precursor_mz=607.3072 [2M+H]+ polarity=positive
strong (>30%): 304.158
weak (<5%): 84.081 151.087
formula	C15H18FN5O
groups	amide; secondary amine; benzene ring; piperidine; aryl fluoride
name	N-[(2-fluorophenyl)methyl]-1-(piperidin-4-yl)-1H-1,2,3-triazole-4-carboxamide
smiles	O=C(NCc1ccccc1F)c1cn(C2CCNCC2)nn1
instrument	Bruker timsTOF Pro 2
collision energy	20 eV
ccs	254.5
